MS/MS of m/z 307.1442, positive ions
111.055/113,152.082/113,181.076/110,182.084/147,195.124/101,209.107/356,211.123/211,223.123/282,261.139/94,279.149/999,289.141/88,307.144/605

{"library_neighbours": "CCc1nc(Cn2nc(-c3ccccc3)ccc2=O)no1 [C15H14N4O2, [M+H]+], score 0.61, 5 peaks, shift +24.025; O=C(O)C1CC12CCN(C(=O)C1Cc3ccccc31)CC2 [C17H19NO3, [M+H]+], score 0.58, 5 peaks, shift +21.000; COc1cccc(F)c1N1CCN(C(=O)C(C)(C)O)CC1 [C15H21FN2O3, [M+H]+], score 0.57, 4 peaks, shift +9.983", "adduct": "[M+H-H2O]+", "formula": "C19H20N2O3", "smiles": "c1(NC(=O)CCCC(=O)O)ccc2c(c1)c1ccccc1n2CC", "instrument": "Orbitrap ID-X, MSn scans merged into one pseudo-MS2", "collision_energy": "merged NCE 20/30/40/60"}
